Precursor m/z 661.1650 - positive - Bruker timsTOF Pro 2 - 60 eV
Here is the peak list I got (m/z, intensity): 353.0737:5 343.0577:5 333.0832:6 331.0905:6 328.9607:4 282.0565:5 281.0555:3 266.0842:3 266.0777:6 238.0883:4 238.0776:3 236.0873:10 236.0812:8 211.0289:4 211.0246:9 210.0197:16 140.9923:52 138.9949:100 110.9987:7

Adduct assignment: [2M+H]+
Molecular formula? C14H19ClN2O3S
Peak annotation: 138.9949 C7H4ClO+, 110.9987 C6H4Cl+
Which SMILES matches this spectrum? CS(=O)(=O)NCC1CCCCN1C(=O)c1ccccc1Cl
